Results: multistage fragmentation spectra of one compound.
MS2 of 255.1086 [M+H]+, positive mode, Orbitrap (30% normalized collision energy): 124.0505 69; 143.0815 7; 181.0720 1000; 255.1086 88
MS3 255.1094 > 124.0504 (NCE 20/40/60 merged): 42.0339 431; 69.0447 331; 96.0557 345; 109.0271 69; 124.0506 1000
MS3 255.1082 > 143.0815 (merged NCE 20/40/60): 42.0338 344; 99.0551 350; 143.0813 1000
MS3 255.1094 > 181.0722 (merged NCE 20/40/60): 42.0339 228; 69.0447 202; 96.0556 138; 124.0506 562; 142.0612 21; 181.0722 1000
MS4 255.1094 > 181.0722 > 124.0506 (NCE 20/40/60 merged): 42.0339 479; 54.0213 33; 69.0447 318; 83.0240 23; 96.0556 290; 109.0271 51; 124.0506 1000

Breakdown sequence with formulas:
C10H15N4O4+ -(C3H6O2)-> C7H9N4O2+ -(C2H3NO)-> C5H6N3O+
1. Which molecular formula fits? C10H14N4O4
2. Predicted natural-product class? Alkaloids > Pseudoalkaloids > Purine alkaloids
3. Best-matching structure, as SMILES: Cn1c(=O)c2c(ncn2CC(O)CO)n(C)c1=O
4. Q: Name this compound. dyphylline
